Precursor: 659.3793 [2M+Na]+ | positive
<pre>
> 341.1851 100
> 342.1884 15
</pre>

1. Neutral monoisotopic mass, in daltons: 318.1943
2. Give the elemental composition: C18H26N2O3
3. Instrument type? Bruker timsTOF Pro 2
4. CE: 20/40/60 eV combined
5. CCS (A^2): 248.2
